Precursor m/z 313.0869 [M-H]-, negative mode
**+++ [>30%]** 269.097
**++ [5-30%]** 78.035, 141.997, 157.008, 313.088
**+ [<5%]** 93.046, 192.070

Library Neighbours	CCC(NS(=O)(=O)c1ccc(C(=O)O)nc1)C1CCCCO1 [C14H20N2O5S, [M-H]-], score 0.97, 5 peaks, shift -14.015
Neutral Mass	314.0936
Candidate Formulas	C12H24FO2PS2 (+0.8 ppm), C11H12F2N6O3 (+0.9 ppm), C13H18N2O5S (+1.7 ppm), C9H17F2N4O4P (-4.4 ppm); 63 CHNOPSFCl formulas within 10 ppm
Formula	C13H18N2O5S
Rdbe	6
Smiles	CC1(C)OCCC1CNS(=O)(=O)c1ccc(C(=O)O)nc1
Name	5-{[(2,2-dimethyloxolan-3-yl)methyl]sulfamoyl}pyridine-2-carboxylic acid
Instrument	Bruker timsTOF Pro 2
Collision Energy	stepped 20/40/60 eV
Ccs	171.4
